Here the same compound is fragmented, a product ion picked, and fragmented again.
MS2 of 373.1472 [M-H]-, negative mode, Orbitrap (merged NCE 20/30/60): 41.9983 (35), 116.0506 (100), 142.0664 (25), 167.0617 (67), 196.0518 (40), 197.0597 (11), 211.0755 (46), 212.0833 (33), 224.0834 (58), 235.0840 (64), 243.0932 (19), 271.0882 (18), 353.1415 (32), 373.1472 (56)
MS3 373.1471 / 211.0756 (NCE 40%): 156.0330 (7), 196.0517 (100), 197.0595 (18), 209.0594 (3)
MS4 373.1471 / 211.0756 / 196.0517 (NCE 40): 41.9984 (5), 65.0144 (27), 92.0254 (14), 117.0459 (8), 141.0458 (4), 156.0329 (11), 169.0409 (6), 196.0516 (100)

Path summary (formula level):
C22H18FN4O-, minus C10H9FN gives C12H9N3O-, minus CH3 gives C11H6N3O-
Write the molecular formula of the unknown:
C22H19FN4O
Suggested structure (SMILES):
Cn1ccnc1C(NC(=O)C1CC1c1ccc(C#N)cc1)c1ccccc1F
